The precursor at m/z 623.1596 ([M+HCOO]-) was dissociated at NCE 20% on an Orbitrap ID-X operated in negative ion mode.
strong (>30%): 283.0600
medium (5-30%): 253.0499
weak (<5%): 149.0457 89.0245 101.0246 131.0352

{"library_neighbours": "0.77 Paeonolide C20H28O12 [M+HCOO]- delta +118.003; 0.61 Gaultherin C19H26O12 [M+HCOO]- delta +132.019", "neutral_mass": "578.1636", "candidate_formulas": "C20H39Cl2F2O10P (-2.1 ppm), C26H31ClN4O7S (+2.1 ppm), C28H29ClF2N2O7 (-3.0 ppm), C27H30O14 (-3.7 ppm); 399 CHNOPSFCl formulas within 5 ppm", "formula": "C27H30O14", "precursor_ion": "C28H31O16-", "fragments": "283.0600 C16H11O5-, 253.0499 C15H9O4-", "smiles": "COc1c(CO)c(OC2OC(COC3OCC(O)C(O)C3O)C(O)C(O)C2O)cc2c1C(=O)c1ccccc1C2=O", "name": "damnacanthol-3-O-beta-primeveroside", "main_family": "Rubiaceae"}
